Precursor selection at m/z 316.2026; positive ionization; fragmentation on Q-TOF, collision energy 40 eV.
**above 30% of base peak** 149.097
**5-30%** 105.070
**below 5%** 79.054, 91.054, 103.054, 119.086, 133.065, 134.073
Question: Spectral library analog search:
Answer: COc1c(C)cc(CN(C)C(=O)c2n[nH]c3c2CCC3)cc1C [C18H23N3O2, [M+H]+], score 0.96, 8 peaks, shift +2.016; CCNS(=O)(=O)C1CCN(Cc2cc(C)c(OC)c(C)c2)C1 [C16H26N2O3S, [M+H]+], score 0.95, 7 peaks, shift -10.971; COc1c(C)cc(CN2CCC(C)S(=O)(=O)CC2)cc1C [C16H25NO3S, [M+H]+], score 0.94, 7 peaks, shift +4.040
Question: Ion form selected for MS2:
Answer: [M+H]+
Question: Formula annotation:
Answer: C18H25N3O2
Question: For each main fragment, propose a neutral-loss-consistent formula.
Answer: 149.097 C10H13O+, 134.073 C7H8N3+, 133.065 C9H9O+, 105.070 C8H9+
Question: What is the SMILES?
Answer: COCc1nc(C)cc(N(C)Cc2cc(C)c(OC)c(C)c2)n1
